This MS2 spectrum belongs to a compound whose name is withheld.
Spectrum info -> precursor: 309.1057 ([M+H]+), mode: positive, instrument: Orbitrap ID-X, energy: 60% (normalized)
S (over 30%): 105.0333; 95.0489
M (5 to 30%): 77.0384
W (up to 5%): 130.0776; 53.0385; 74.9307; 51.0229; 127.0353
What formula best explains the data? C18H16N2OS. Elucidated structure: c1ccccc1C(=O)Nc1nc(-c2ccc(C)cc2C)cs1. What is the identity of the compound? INH1.
